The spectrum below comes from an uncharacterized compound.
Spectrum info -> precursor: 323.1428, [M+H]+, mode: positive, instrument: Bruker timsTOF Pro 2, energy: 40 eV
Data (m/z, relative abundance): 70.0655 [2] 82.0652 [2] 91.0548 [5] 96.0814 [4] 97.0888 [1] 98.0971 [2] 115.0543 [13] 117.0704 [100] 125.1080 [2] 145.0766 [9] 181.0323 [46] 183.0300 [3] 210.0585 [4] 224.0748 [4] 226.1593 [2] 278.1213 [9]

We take [M+H]+, so the intact neutral weighs 323.1428 - 1.0073 = 322.1355 Da.
Accurate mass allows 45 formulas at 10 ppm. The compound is C16H22N2O3S (+1.3 ppm, 7 rings plus double bonds).
Diagnostic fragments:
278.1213 C15H20NO2S+, loss of formamide (or NH3 + CO) (CH3NO)
224.0748 C11H14NO2S+, loss of C5H9NO
210.0585 C10H12NO2S+, loss of C6H11NO
181.0323 C9H9O2S+, loss of C7H14N2O
117.0704 C9H9+, loss of C7H14N2O3S
115.0543 C9H7+, loss of C7H16N2O3S
96.0814 C6H10N+, loss of C10H13NO3S
91.0548 C7H7+, loss of C9H16N2O3S; benzyl/tropylium
Which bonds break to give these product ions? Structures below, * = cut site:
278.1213 *C1CCC(C)N(S(=O)(=O)c2ccc3c(c2)CCC3)C1
224.0748 *C(C)N(*)S(=O)(=O)c1ccc2c(c1)CCC2
210.0585 *CN(*)S(=O)(=O)c1ccc2c(c1)CCC2
181.0323 *S(=O)(=O)c1ccc2c(c1)CCC2
Annotated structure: 1-(2,3-dihydro-1H-indene-5-sulfonyl)-6-methylpiperidine-3-carboxamide (C16H22N2O3S), CC1CCC(C(N)=O)CN1S(=O)(=O)c1ccc2c(c1)CCC2
